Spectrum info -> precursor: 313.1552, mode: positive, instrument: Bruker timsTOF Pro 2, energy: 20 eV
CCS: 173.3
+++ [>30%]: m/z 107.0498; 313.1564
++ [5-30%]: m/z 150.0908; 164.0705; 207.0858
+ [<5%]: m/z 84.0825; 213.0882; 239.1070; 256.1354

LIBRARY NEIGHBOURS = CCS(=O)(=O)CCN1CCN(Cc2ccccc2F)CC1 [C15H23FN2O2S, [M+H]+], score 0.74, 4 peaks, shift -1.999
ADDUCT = [M+H]+
FORMULA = C18H20N2O3
SMILES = CN(Cc1cccc(O)c1)C(=O)NCC1Cc2ccccc2O1
NAME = 3-[(2,3-dihydro-1-benzofuran-2-yl)methyl]-1-[(3-hydroxyphenyl)methyl]-1-methylurea
